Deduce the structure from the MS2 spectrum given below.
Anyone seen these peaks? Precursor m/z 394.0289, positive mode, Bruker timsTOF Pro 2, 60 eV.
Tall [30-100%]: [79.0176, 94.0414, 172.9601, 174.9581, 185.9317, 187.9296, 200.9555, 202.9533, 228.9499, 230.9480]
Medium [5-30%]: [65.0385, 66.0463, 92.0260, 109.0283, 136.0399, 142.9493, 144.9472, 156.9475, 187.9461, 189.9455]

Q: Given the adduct [M+H]+, what is the neutral mass? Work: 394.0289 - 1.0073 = 393.0216 Da.
The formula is C17H16BrNO5 (+1.1 ppm, RDBE 10).
Explained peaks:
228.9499 C8H6BrO3+, loss of C9H11NO2
200.9555 C7H6BrO2+, loss of C10H11NO3
172.9601 C6H6BrO+, loss of C11H11NO4
136.0399 C7H6NO2+, loss of C10H11BrO3
94.0414 C6H6O+, loss of C11H11BrNO4
92.0260 C6H4O+, loss of C11H13BrNO4
79.0176 C5H3O+, loss of C12H14BrNO4
66.0463 C5H6+, loss of C12H11BrNO5
65.0385 C5H5+, loss of C12H12BrNO5
Matched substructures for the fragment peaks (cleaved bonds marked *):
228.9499 *Oc1c(Br)cc(C(*)=O)cc1OC
200.9555 *Oc1c(Br)cc(*)cc1OC
136.0399 *Nc1ccc2c(c1)OCO2
The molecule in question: N-(1,3-dioxaindan-5-yl)-3-bromo-4-ethoxy-5-methoxybenzamide (C17H16BrNO5), SMILES CCOc1c(Br)cc(C(=O)Nc2ccc3c(c2)OCO3)cc1OC.
